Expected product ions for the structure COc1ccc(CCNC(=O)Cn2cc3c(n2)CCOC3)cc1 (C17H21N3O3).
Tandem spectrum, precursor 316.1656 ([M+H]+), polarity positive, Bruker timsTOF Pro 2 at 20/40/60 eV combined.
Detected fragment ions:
77.039 / 8;
79.055 / 7;
91.055 / 4;
103.055 / 10;
105.070 / 20;
107.061 / 16;
120.058 / 6;
135.081 / 59;
137.071 / 19;
268.146 / 3;
286.156 / 13;
298.156 / 10;
316.166 / 100
Collision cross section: 172.6
